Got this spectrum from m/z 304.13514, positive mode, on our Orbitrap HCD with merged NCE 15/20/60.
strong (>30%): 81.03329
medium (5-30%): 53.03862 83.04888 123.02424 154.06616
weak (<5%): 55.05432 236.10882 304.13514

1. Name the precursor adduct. [M+H]+
2. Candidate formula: C17H18FNO3
3. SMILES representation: c1(CN(C(=O)c2ccccc2F)C2CCOCC2)ccco1
